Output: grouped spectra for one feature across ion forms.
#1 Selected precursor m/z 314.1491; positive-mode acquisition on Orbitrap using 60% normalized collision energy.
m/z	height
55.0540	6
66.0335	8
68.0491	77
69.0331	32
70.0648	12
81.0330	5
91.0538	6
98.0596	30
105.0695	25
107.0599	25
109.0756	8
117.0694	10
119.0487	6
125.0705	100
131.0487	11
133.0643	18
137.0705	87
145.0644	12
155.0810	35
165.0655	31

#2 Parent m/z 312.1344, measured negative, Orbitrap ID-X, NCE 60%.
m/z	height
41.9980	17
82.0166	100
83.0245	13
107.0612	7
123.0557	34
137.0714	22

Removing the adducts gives 313.1418 from 314.1491 as [M+H]+, 313.1417 from 312.1344 as [M-H]-.
FORMULA	C17H19N3O3
FRAGMENTS	from the [M+H]+ precursor, 165.0655 C8H9N2O2+; 137.0705 C7H9N2O+; 125.0705 C6H9N2O+; 69.0331 C4H5O+; 68.0491 C4H6N+
SMILES	Cc1ncn(CC(=O)NCC2COc3ccccc32)c(=O)c1C
